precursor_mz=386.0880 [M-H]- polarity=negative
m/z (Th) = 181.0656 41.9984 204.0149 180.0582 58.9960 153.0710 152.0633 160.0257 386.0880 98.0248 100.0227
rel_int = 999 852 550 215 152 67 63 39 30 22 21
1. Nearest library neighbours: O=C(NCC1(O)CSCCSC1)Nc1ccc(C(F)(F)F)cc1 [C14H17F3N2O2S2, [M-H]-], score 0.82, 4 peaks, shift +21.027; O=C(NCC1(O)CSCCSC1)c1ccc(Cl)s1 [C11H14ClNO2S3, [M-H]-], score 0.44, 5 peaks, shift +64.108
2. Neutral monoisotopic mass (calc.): 387.0963
3. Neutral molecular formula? C20H21NO3S2
4. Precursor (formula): C20H20NO3S2-
5. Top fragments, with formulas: 204.0149 C7H10NO2S2-; 181.0656 C13H9O-; 41.9984 CNO-
6. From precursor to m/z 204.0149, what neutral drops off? C13H10O
7. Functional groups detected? amide, alcohol, thioether, benzene ring
8. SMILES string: O=C(NCC1(O)CSCCSC1)C1c2ccccc2Oc2ccccc21
9. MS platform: Orbitrap ID-X, MSn scans merged into one pseudo-MS2
10. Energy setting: NCE 15/20/40/60 merged
